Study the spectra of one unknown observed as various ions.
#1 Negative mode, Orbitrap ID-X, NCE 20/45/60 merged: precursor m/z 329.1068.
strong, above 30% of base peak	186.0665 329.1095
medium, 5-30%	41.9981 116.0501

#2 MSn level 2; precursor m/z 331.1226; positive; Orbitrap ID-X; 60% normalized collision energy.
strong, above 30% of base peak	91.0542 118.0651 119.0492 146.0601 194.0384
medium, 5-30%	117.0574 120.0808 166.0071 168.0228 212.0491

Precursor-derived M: 330.1141 from 329.1068 as [M-H]-; 330.1153 from 331.1226 as [M+H]+.
1. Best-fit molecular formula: C16H18N4O2S
2. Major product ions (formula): from the [M-H]- precursor, 116.0501 C8H6N-; 41.9981 CNO-
3. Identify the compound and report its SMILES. O=C(Nc1nnc(C2CCOCC2)s1)N1Cc2ccccc2C1
